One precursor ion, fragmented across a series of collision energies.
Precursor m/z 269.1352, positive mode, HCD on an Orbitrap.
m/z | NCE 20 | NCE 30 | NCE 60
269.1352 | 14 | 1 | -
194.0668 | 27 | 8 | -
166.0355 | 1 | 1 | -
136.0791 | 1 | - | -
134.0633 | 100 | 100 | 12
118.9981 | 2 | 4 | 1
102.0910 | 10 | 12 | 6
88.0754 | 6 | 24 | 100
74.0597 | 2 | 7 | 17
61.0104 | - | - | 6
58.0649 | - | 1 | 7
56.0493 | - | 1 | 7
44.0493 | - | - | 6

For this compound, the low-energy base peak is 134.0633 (C5H12NOS+) and the high-energy base peak is 88.0754 (C4H10NO+).
ADDUCT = [M+H]+
FORMULA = C10H24N2O2S2
SMILES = CN(CCO)CCSSCCN(C)CCO
